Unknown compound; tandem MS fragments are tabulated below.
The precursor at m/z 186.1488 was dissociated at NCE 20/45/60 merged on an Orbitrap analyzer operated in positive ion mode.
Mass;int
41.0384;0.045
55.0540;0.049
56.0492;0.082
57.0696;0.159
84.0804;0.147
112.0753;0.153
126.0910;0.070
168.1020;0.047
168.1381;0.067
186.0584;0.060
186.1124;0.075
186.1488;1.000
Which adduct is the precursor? [M+H]+
Empirical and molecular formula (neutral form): C10H19NO2
Which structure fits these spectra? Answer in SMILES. CC(C)CN1CCC(C(=O)O)CC1
